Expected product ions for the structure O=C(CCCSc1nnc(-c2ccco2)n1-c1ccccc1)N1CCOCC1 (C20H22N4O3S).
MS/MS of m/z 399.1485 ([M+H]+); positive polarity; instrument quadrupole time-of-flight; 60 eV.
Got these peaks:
156.103:100 114.056:40 88.076:10 70.029:22
